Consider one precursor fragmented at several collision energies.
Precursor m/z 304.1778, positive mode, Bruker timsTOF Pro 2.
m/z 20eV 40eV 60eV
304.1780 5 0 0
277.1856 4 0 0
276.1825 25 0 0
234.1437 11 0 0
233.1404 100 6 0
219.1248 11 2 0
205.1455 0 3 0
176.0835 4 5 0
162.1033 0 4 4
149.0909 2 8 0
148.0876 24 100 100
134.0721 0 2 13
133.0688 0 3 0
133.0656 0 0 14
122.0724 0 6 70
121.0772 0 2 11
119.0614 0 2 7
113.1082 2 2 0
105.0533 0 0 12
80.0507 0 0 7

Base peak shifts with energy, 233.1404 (C12H17N4O+) first, then 148.0876 (C8H10N3+) at the top of the ramp.
Anyone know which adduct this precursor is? [M+H]+
Key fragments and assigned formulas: 276.1825 C14H22N5O+, 233.1404 C12H17N4O+, 219.1248 C11H15N4O+, 148.0876 C8H10N3+, 134.0721 C7H8N3+, 122.0724 C6H8N3+, 121.0772 C7H9N2+
Molecular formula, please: C15H21N5O2
Putative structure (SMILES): Cc1c(-c2cc(CN3CCCNC(=O)C3C)on2)cnn1C
